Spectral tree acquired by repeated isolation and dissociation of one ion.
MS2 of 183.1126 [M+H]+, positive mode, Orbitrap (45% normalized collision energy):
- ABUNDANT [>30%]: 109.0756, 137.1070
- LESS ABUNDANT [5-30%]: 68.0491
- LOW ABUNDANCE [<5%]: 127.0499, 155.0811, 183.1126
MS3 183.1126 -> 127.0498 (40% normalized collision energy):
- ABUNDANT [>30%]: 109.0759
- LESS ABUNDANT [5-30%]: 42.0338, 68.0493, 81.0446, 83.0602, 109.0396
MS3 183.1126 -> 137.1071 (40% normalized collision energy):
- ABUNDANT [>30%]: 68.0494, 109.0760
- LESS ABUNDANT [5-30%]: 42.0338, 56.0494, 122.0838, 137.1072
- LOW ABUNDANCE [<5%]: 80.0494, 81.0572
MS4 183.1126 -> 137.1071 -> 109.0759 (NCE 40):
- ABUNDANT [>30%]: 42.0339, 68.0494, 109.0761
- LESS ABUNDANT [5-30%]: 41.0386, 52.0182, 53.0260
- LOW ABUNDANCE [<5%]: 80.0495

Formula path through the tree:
C9H15N2O2+ -(C4H8)-> C5H7N2O2+
C9H15N2O2+ -(CH2O2)-> C8H13N2+ -(C2H4)-> C6H9N2+
FORMULA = C9H14N2O2
NAME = (1-ethyl-3,5-dimethyl-1H-pyrazol-4-yl)acetic acid
SMILES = Cc1c(CC(=O)O)c(C)nn1CC
